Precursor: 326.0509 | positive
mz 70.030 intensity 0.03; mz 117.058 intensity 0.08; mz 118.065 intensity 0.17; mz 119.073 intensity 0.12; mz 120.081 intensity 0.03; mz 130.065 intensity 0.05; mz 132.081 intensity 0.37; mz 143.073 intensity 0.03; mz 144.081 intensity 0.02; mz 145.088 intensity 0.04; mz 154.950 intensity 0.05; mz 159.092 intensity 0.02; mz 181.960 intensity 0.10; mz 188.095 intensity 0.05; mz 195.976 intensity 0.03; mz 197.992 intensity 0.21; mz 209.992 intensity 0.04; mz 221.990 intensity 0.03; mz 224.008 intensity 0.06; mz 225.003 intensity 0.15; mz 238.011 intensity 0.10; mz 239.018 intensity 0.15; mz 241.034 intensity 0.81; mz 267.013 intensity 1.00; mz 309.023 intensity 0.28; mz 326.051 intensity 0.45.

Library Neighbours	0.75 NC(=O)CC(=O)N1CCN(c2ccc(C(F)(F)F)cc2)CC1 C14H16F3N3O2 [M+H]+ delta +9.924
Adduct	[M+H]+
Neutral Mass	325.0426
Formula	C13H16BrN3O2
Fragments	309.023 C13H14BrN2O2+; 267.013 C11H12BrN2O+; 241.034 C10H14BrN2+; 239.018 C10H12BrN2+; 225.003 C9H10BrN2+; 197.992 C8H9BrN+; 132.081 C9H10N+; 118.065 C8H8N+
Neutral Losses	H3N (ammonia) to 309.023
Smiles	NC(=O)CC(=O)N1CCN(c2cccc(Br)c2)CC1
Name	3-[4-(3-bromophenyl)piperazin-1-yl]-3-oxopropanamide
Instrument	Bruker timsTOF Pro 2
Collision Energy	20/40/60 eV combined
Ccs	165.0
